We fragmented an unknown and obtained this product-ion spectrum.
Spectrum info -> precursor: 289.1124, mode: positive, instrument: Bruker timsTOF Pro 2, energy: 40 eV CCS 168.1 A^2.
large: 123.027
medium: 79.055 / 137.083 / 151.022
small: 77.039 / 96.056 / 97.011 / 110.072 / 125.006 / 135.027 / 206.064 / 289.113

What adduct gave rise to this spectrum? [M+H]+
Neutral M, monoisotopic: 288.1045
Top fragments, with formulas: 151.022 C8H7OS+, 137.083 C6H9N4+, 123.027 C7H7S+
Neutral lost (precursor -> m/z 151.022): C6H10N4
Which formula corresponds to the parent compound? C14H16N4OS
Ring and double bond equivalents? 9
Name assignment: 7-(3-cyclopropylthiophene-2-carbonyl)-3-methyl-5H,6H,7H,8H-[1,2,4]triazolo[4,3-a]pyrazine
Which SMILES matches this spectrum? N1(C(=O)c2sccc2C2CC2)CCn2c(C)nnc2C1
